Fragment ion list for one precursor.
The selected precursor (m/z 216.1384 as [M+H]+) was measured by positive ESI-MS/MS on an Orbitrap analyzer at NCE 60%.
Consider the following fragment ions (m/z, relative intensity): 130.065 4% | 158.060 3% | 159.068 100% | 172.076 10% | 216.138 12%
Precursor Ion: C14H18NO+
Formula: C14H17NO
Rdbe: 7
Class: Organoheterocyclic compounds > Quinolines and derivatives
Groups: benzene ring; pyridine
Name: 2-Pentyl-1H-quinolin-4-one
Smiles: CCCCCc1cc(=O)c2ccccc2[nH]1
